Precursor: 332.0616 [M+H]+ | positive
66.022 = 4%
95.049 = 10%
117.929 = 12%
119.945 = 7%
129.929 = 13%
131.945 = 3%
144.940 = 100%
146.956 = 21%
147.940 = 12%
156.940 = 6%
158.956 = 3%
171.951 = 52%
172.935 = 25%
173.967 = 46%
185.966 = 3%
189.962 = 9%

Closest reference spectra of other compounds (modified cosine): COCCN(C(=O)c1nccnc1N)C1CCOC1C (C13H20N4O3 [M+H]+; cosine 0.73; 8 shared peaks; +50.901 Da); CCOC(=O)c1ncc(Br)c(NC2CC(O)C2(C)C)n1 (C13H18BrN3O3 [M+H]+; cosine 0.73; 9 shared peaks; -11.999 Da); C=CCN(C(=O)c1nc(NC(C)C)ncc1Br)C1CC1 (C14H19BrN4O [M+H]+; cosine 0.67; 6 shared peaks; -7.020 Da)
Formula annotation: C12H18BrN3O3
Best-matching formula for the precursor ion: C12H19BrN3O3+
Which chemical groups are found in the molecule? ester; alcohol; pyrimidine; aryl bromide
Name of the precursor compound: ethyl 5-bromo-4-[(3-hydroxy-2,2-dimethylpropyl)amino]pyrimidine-2-carboxylate
Translate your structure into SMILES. CCOC(=O)c1ncc(Br)c(NCC(C)(C)CO)n1
MS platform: Bruker timsTOF Pro 2
CE: 60 eV
Collision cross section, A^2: 166.6
